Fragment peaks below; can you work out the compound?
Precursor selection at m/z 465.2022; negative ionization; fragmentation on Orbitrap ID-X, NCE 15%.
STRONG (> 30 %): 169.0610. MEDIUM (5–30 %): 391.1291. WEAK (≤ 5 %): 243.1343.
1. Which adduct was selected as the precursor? [M-H]-
2. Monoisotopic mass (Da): 466.2104
3. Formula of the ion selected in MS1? C26H29N2O6-
4. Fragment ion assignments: 391.1291 C22H19N2O5-, 169.0610 C7H9N2O3-
5. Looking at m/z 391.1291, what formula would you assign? C22H19N2O5-
6. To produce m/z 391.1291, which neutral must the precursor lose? C4H10O
7. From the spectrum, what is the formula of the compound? C26H30N2O6
8. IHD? 13
9. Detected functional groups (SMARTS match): carboxylic acid, carbamate, benzene ring, piperidine
10. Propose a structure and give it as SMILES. CC(C)(C)OC(=O)NC1(C(=O)O)CCN(C(=O)OCC2c3ccccc3-c3ccccc32)CC1
